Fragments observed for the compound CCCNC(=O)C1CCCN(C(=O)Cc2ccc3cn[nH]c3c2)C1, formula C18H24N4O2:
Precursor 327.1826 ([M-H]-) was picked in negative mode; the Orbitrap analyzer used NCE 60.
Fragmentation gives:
# Ion m/z,relative abundance,assignment
58.0294,0.11,C2H4NO-
100.0764,1.00,C5H10NO-
129.0342,0.07,
129.0453,0.27,C8H5N2-
147.0560,0.08,C8H7N2O-
157.0401,0.34,C9H5N2O-
169.1341,0.42,C9H17N2O-
